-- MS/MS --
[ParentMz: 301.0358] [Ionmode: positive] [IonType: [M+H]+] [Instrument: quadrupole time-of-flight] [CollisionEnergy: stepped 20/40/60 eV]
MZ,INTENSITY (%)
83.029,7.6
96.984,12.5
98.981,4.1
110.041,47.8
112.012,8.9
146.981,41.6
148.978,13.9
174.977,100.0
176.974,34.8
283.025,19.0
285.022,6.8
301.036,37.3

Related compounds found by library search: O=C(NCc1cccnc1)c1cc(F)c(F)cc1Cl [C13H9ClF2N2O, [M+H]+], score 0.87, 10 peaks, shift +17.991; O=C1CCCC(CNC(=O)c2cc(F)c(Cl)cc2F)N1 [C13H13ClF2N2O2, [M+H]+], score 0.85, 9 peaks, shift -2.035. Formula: C13H8ClF3N2O. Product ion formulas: 283.025 C13H7ClF3N2+; 174.977 C7H2ClF2O+; 112.012 C6H2F2+; 110.041 C6H5FN+. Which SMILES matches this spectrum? O=C(NCc1ncccc1F)c1ccc(F)c(Cl)c1F.
